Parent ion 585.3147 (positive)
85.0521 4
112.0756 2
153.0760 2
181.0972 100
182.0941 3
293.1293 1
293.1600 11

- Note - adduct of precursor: [2M+H]+
- Which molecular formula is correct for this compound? C14H20N4O3
- Please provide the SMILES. Cc1cc(CN2CCOCC2c2nnc(C(C)C)o2)on1
- Which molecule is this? 4-[(3-methyl-1,2-oxazol-5-yl)methyl]-3-[5-(propan-2-yl)-1,3,4-oxadiazol-2-yl]morpholine
- MS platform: Bruker timsTOF Pro 2
- CE: 40 eV
- Collision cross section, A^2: 234.4
